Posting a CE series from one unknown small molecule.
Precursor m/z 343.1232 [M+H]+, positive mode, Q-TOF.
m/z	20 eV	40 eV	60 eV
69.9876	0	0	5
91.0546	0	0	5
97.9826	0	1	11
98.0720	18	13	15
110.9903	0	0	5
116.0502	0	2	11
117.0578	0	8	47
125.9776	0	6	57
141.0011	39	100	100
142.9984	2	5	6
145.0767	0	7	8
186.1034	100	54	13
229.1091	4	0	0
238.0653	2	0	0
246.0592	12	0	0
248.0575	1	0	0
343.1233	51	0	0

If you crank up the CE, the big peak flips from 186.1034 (C11H12N3+) to 141.0011 (C6H5O2S+).
fragments	246.0592 C13H12NO2S+; 186.1034 C11H12N3+; 141.0011 C6H5O2S+; 117.0578 C8H7N+; 116.0502 C8H6N+; 98.0720 C4H8N3+
formula	C17H18N4O2S
smiles	COc1ccsc1C(=O)NC(c1ccccc1)c1nnc(C)n1C
name	N-[(4,5-dimethyl-4H-1,2,4-triazol-3-yl)(phenyl)methyl]-3-methoxythiophene-2-carboxamide
